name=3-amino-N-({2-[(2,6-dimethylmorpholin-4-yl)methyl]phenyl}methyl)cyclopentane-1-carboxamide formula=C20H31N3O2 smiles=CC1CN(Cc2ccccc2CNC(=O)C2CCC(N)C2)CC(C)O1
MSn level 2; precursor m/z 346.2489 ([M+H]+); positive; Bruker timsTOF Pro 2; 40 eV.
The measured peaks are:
#1 69.0697|4
#2 77.0388|7
#3 91.0541|10
#4 93.0702|38
#5 103.0542|4
#6 105.0703|34
#7 111.0920|9
#8 112.0761|19
#9 118.0653|39
#10 120.0811|58
#11 121.0650|35
#12 146.0605|12
#13 186.1281|4
#14 196.1128|4
#15 213.1390|22
#16 214.1233|100
#17 218.1545|51
#18 231.1487|10
#19 235.1801|4
#20 346.2501|8
CCS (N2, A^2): 185.3
